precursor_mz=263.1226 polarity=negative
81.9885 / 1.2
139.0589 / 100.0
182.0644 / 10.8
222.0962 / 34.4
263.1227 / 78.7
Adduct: [M-H]-. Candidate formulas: C14H20N2OS (+0.9 ppm), C16H21ClO (+6.8 ppm), C7H17FN8S (+6.8 ppm), C6H16F4N6O (-8.7 ppm), C14H17FN2O2 (+9.4 ppm); 16 CHNOPSFCl formulas within 10 ppm. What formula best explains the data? C14H20N2OS. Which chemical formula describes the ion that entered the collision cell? C14H19N2OS-. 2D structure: CCC(CC#N)NC(=O)c1ccc(C(C)(C)C)s1. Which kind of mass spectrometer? Bruker timsTOF Pro 2. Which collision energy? 20/40/60 eV combined. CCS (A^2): 170.5.
